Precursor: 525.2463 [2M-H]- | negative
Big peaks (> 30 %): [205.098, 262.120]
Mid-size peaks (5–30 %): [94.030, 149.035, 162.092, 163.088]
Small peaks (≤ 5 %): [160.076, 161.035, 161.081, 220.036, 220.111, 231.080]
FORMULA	C13H17N3O3
FRAGMENTS	262.120 C13H16N3O3-, 205.098 C11H13N2O2-, 163.088 C9H11N2O-, 149.035 C7H5N2O2-, 94.030 C5H4NO-
SMILES	CNC(=O)C1CCCN(C(=O)c2ccc(O)nc2)C1
INSTRUMENT	Bruker timsTOF Pro 2
COLLISION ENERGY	60 eV
CCS	228.9
